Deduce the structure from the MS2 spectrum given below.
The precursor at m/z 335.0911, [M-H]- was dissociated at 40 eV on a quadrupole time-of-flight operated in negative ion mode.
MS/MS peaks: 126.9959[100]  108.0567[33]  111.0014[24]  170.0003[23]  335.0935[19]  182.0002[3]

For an [M-H]- ion, the uncharged species has mass 335.0911 + 1.0073 = 336.0984 Da.
Accurate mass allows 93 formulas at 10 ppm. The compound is C15H17ClN4O3 (-1.6 ppm, 9 rings plus double bonds).
Given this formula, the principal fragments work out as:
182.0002 C8H5ClNO2-, loss of C7H11N3O
170.0003 C7H5ClNO2-, loss of C8H11N3O
126.9959 C6H4ClO-, loss of C9H12N4O2
111.0014 C6H4Cl-, loss of C9H12N4O3
108.0567 C5H6N3-, loss of C10H10ClNO3
Q: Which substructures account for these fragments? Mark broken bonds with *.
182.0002 *NC(=O)c1cc(Cl)ccc1OC
170.0003 *NC(=O)c1cc(Cl)ccc1O*
126.9959 *Oc1ccc(Cl)cc1*
111.0014 *c1ccc(Cl)cc1*
Compound: COc1ccc(Cl)cc1C(=O)NCC1CCOC1c1ncn[nH]1; Formula: C15H17ClN4O3
